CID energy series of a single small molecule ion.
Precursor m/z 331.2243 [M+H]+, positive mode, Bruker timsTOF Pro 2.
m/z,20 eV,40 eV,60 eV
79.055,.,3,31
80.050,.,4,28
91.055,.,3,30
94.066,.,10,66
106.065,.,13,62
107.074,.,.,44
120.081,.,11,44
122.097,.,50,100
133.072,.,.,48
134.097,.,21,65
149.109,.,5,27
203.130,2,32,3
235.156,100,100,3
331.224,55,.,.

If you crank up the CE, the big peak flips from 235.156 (C12H19N4O+) to 122.097 (C8H12N+).
Fragments: 235.156 C12H19N4O+; 203.130 C11H15N4+; 149.109 C9H13N2+; 134.097 C9H12N+; 122.097 C8H12N+; 120.081 C8H10N+; 107.074 C7H9N+; 106.065 C7H8N+
Formula: C17H26N6O
Smiles: COCc1n[nH]c(C2CN(CCc3ccnn3C)CC2C2CC2)n1
